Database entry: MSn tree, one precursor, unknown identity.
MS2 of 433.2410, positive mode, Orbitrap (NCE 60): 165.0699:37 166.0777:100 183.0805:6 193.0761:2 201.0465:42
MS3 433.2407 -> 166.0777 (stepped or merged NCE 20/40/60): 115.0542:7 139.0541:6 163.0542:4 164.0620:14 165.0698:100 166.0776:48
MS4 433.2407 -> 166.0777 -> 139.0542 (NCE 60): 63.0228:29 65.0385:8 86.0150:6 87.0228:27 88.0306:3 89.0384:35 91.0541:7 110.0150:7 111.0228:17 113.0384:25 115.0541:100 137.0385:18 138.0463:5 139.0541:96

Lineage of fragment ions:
C28H34ClN2+ -(C15H24ClN2)-> C13H10+ -(C2H3)-> C11H7+
Anyone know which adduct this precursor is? [M+H]+
Molecular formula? C28H33ClN2
Translate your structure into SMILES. CC(C)(C)c1ccc(CN2CCN(C(c3ccccc3)c3ccc(Cl)cc3)CC2)cc1
Annotated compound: Buclizine
